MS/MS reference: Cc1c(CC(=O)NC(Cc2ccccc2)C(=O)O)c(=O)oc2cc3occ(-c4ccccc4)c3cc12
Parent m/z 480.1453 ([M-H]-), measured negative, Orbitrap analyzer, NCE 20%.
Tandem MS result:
30-100%:
164.0703, 200.0701
5-30%:
118.0653, 190.0494, 289.0851, 436.1531, 480.1431
0-5%:
117.0336, 147.0439, 392.1633
